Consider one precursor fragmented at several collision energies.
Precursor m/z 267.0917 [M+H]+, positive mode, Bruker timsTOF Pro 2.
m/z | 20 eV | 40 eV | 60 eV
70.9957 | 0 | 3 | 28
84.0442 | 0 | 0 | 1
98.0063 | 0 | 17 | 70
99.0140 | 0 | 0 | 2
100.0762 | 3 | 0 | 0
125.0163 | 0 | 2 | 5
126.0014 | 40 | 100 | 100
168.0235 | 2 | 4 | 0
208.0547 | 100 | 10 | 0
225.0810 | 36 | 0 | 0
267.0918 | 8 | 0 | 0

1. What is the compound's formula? C11H14N4O2S
2. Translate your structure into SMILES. CC(=O)NC(C)(C)c1noc(-c2scnc2C)n1
